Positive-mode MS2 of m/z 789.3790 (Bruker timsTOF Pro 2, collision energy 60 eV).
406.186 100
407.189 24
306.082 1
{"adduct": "[2M+Na]+", "formula": "C20H25N5O3"}
